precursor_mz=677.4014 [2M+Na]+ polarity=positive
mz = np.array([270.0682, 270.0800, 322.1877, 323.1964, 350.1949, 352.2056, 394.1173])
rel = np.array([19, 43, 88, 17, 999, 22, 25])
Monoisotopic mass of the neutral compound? 327.2059. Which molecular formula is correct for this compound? C18H25N5O. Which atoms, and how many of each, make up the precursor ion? C36H50N10NaO2+. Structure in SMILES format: Cc1ccccc1-c1nnn(CC(=O)NC2CCCC(C)C2C)n1. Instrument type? Bruker timsTOF Pro 2. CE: 20 eV. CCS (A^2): 269.2.
